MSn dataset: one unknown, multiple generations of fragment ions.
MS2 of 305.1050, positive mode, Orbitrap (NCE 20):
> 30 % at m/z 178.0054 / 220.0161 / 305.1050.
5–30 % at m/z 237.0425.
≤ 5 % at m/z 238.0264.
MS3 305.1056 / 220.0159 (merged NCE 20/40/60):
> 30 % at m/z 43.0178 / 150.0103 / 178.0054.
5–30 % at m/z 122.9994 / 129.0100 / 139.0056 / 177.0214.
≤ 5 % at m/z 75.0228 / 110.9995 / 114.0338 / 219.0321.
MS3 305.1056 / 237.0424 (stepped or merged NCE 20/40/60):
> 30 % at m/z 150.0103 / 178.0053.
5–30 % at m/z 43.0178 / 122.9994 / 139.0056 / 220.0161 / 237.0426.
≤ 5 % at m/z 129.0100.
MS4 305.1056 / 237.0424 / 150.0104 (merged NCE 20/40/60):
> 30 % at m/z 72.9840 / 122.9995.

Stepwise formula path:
C16H18ClN2O2+, minus C5H11N gives C11H7ClNO2+
C16H18ClN2O2+, minus C5H8 gives C11H10ClN2O2+, minus C3H5NO2 gives C8H5ClN+
{"adduct": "[M+H]+", "formula": "C16H17ClN2O2", "smiles": "N(C(=O)c1c(-c2ccccc2Cl)noc1C)C1CCCC1"}
